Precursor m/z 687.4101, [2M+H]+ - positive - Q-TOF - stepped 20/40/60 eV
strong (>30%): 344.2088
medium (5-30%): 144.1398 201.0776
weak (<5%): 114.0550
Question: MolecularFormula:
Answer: C18H25N5O2
Question: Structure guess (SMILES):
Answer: CC(CO)C1CCN(C(=O)Nc2cnn(Cc3ccccn3)c2)CC1
